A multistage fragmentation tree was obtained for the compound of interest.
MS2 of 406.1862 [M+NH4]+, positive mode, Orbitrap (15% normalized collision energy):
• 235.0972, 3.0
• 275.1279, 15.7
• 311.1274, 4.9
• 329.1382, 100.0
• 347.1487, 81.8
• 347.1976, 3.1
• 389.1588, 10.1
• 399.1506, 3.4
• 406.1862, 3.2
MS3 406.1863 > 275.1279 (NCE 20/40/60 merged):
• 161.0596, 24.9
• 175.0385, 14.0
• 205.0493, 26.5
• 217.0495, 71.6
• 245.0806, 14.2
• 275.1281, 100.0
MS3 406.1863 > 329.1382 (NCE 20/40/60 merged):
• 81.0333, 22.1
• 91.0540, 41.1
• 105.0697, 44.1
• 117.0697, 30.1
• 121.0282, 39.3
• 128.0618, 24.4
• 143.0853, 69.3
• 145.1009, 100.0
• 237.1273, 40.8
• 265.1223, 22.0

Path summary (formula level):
C21H28NO7+ -(C5H9NO3)-> C16H19O4+
C21H28NO7+ -(C2H7NO2)-> C19H21O5+
{"formula": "C21H24O7", "class": "Organoheterocyclic compounds / Naphthopyrans", "smiles": "c1(C2CC3(C)C(CC(OC(C)=O)C4C5CC(CC43)OC5=O)C(=O)O2)ccoc1", "name": "8-epidiosbulbin E acetate", "reported_from": "Dioscorea bulbifera"}
